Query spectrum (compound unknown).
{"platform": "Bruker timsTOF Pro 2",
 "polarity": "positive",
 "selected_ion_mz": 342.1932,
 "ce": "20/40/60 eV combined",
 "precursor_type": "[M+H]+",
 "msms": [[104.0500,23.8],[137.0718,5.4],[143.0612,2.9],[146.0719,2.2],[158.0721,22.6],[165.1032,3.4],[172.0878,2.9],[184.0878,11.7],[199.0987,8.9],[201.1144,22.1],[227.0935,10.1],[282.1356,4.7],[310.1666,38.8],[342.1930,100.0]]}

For [M+H]+ the neutral molecule weighs 342.1932 - 1.0073 = 341.1859.
10 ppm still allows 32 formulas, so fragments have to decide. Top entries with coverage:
C18H23N5O2 +2.2 ppm, 100%
C16H28N3O3P -2.7 ppm, 75%
C17H28ClN3O2 -3.2 ppm, 73%
The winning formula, C18H23N5O2, shows a +2.2 ppm deviation and RDBE 10.
How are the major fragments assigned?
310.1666 C17H20N5O+, loss of methanol (CH4O)
201.1144 C11H13N4+, loss of C7H11NO2
184.0878 C11H10N3+, loss of C7H14N2O2
158.0721 C9H8N3+, loss of C9H16N2O2
104.0500 C7H6N+, loss of C11H18N4O2
Candidate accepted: COC1(CNC(=O)N2CCn3c(nnc3-c3ccccc3)C2)CCC1, C18H23N5O2.
